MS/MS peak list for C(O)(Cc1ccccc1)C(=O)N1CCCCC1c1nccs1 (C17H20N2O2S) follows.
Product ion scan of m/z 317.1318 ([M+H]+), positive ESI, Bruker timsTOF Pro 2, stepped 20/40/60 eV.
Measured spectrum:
over 30%: 84.0813 [C5H10N+], 86.0064 [C3H4NS+], 169.0796 [C8H13N2S+], 317.1321 [C17H21N2O2S+] | 5 to 30%: 70.0658 [C4H8N+], 103.0548 [C8H7+], 152.0533 [C8H10NS+] | up to 5%: 100.0220 [C4H6NS+]
